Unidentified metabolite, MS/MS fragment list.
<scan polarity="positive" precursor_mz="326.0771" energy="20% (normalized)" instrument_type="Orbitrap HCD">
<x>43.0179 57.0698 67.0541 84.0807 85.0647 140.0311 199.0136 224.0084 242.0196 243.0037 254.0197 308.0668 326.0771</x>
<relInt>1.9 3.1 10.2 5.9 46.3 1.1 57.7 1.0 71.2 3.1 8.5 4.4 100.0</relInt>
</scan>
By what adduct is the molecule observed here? [M+H]+
Molecular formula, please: C14H13F2N3O2S
Assigned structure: O=C(NCC1CCCO1)c1nnc(-c2c(F)cccc2F)s1
